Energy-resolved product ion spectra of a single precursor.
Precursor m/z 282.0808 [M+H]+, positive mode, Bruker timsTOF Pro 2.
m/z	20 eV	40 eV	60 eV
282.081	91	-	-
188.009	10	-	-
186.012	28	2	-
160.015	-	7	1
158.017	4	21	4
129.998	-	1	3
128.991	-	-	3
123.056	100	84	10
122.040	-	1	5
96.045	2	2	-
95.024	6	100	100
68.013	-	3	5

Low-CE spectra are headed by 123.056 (C6H7N2O+); high-CE spectra are headed by 95.024 (C4H3N2O+).
- Interpreted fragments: 186.012 C8H6ClFNO+, 158.017 C7H6ClFN+, 123.056 C6H7N2O+, 95.024 C4H3N2O+
- Chemical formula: C13H13ClFN3O
- SMILES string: CCn1cc(C(=O)N(C)c2ccc(F)c(Cl)c2)cn1
